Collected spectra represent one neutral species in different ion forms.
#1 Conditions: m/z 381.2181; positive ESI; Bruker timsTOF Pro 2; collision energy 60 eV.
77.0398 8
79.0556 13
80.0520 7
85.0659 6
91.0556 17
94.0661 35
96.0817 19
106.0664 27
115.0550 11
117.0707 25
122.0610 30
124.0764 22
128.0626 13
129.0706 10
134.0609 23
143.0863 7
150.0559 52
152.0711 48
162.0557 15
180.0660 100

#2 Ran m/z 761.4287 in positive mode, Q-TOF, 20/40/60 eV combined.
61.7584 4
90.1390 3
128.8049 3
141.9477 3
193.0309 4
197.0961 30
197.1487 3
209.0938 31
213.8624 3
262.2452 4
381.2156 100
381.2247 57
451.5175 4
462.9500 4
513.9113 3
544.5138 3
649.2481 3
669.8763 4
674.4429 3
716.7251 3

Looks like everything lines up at 380.2108 from 381.2181 as [M+H]+; 380.2107 from 761.4287 as [2M+H]+ neutral.
- Formula: C23H28N2O3
- Which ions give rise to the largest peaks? from the [M+H]+ precursor, 180.0660 C9H10NO3+, 152.0711 C8H10NO2+, 150.0559 C8H8NO2+, 122.0610 C7H8NO+, 94.0661 C6H8N+
- Which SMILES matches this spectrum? C1CCCC2(C1)CN(C(=O)c1coc(C3CCOCC3)n1)C2c1ccccc1
